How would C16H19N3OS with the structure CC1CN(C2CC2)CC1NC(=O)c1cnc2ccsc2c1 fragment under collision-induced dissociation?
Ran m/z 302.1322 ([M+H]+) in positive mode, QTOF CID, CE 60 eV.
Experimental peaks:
90.035 83
94.066 38
106.996 62
134.007 999
162.002 171
